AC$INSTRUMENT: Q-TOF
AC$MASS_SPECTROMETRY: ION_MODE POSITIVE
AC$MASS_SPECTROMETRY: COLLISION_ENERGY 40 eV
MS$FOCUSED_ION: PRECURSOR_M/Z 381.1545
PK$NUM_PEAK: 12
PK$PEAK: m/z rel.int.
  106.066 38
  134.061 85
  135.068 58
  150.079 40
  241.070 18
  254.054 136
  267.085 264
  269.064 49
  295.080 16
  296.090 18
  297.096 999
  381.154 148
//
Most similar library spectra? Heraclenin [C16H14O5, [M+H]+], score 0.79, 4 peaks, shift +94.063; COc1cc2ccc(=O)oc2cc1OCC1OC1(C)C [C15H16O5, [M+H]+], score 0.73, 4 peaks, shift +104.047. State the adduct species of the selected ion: [M+H]+. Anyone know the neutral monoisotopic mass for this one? 380.1460. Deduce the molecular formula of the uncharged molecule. C18H19F3N4O2. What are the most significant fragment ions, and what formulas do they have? 297.096 C13H12F3N4O+; 269.064 C11H8F3N4O+; 267.085 C12H10F3N4+; 254.054 C11H7F3N3O+; 150.079 C8H10N2O+; 134.061 C8H8NO+; 106.066 C7H8N+. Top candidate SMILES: CC(C)(C)C(=O)N1CCOc2ccc(Nc3nccc(C(F)(F)F)n3)cc21.
